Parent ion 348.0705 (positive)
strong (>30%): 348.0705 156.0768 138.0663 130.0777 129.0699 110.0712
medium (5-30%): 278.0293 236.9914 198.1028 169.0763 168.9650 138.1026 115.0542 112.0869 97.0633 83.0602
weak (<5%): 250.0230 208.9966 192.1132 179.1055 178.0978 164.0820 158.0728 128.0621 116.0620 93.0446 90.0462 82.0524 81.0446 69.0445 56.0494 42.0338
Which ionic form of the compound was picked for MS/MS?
[M+H]+
Molecular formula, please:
C16H18BrN3O
Which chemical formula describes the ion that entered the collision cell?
C16H19BrN3O+
Neutral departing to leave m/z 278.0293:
C4H6O
Number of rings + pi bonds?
9
Please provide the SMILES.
CN(C(=O)C1(Cc2ccccc2Br)CC1)c1ccn(C)n1
MS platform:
Orbitrap ID-X
Collision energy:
stepped or merged NCE 20/30/60
